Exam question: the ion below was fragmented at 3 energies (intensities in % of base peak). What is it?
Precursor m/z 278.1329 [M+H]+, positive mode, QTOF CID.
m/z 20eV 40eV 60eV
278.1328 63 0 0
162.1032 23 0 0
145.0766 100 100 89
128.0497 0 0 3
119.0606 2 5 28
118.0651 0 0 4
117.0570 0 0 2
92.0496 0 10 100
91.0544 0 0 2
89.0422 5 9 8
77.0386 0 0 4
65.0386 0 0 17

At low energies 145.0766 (C9H9N2+) dominates the spectrum; 92.0496 (C6H6N+) does so at high energies.
{"fragments": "162.1032 C9H12N3+; 145.0766 C9H9N2+; 119.0606 C7H7N2+; 92.0496 C6H6N+", "formula": "C14H19N3OS", "smiles": "CCC(SC)C(=O)NC(C)c1nc2ccccc2[nH]1"}
